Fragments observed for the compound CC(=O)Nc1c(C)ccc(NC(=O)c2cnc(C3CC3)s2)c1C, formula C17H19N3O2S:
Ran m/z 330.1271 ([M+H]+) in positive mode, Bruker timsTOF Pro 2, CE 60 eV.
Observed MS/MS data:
strong (>30%): 124.022 [C6H6NS+]
medium (5-30%): 133.076 [C8H9N2+] 126.038 [C6H8NS+] 98.007 [C4H4NS+] 97.011 91.055 80.050
weak (<5%): 135.091 [C8H11N2+]
Collision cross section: 174.2
